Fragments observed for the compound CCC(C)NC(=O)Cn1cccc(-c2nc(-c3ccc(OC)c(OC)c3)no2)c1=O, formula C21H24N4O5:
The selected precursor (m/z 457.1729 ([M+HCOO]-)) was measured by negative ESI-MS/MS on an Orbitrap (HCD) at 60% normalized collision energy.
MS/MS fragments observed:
m/z | 44.9979 | 41.9983 | 94.0298
Height | 100 | 34 | 6
